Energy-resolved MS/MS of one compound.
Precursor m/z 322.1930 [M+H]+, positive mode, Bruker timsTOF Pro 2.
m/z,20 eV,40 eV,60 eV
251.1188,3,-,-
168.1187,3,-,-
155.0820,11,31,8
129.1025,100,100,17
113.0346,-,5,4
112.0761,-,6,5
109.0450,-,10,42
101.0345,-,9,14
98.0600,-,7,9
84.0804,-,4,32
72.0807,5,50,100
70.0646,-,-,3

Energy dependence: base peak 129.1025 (C6H13N2O+) at low CE -> 72.0807 (C4H10N+) at high CE.
- For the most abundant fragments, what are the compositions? 155.0820 C7H11N2O2+, 129.1025 C6H13N2O+, 109.0450 C7H6F+, 101.0345 C3H5N2O2+, 84.0804 C5H10N+, 72.0807 C4H10N+
- Deduce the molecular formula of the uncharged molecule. C17H24FN3O2
- Structure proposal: CC(C)(CNC(=O)NCC(=O)N1CCCC1)c1cccc(F)c1
- Proposed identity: 1-[2-(3-fluorophenyl)-2-methylpropyl]-3-[2-oxo-2-(pyrrolidin-1-yl)ethyl]urea
